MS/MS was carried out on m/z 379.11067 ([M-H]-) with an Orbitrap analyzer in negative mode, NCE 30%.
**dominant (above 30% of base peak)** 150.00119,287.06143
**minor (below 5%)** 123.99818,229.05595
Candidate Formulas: C11H26FN2O7PS (-0.8 ppm), C19H22FO5P (-2.5 ppm), C9H17F5N8OS (+3.5 ppm), C21H20N2O3S (-4.0 ppm); 73 CHNOPSFCl formulas within 5 ppm
Formula: C21H20N2O3S
Fragments: 229.05595 C13H11NOS-; 150.00119 C7H4NOS-
Smiles: COc1ccc(OCC(=O)Nc2ccc(SCc3cccnc3)cc2)cc1
